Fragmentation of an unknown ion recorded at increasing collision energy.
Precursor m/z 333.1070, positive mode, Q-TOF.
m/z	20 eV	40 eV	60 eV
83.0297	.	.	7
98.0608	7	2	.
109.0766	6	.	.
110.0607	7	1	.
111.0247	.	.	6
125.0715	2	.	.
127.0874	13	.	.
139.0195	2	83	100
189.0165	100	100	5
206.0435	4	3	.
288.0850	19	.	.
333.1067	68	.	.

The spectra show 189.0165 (C8H4F3O2+) as the strongest signal at low energy, with 139.0195 (C7H4FO2+) taking its place at high energy.
Q: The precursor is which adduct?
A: [M+H]+
Q: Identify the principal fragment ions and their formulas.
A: 288.0850 C13H13F3NO3+, 189.0165 C8H4F3O2+, 139.0195 C7H4FO2+, 127.0874 C6H11N2O+
Q: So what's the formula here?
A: C14H15F3N2O4
Q: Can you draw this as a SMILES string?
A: NC(=O)C1(O)CCN(C(=O)c2ccc(OC(F)F)cc2F)CC1
Q: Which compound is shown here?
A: 1-[4-(difluoromethoxy)-2-fluorobenzoyl]-4-hydroxypiperidine-4-carboxamide
